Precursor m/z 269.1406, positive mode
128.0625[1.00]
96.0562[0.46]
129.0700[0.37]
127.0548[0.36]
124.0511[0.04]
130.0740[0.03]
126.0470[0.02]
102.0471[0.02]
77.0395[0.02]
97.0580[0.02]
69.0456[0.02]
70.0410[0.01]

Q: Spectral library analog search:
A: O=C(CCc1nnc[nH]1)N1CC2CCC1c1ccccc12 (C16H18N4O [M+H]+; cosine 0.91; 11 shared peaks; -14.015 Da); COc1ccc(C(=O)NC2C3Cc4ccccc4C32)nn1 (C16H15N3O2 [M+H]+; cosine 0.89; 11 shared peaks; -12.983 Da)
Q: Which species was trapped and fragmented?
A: [M+H]+
Q: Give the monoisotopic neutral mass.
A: 268.1324
Q: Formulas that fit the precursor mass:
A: C7H18ClFN8 (+2.3 ppm), C15H16N4O (+3.4 ppm), C11H24O5S (-4.2 ppm), C10H22FN2O3P (-7.0 ppm), C12H22F2O2S (+9.2 ppm); 19 CHNOPSFCl formulas within 10 ppm
Q: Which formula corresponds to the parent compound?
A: C15H16N4O
Q: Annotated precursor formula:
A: C15H17N4O+
Q: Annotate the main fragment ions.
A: 129.0700 C10H9+, 128.0625 C10H8+, 127.0548 C10H7+, 124.0511 C5H6N3O+, 96.0562 C4H6N3+
Q: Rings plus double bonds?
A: 10
Q: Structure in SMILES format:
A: C(=O)(CCc1nnc[nH]1)N1C2CCC1c1ccccc12
Q: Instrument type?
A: Bruker timsTOF Pro 2
Q: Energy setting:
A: 60 eV
